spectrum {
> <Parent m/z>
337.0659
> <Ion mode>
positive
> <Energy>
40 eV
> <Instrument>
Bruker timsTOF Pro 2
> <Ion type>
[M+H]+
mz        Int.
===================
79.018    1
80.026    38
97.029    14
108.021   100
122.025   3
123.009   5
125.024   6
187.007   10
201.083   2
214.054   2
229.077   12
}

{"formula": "C15H13FN2O4S", "smiles": "Cc1cc(-c2noc(-c3ccc(CS(C)(=O)=O)o3)n2)ccc1F"}
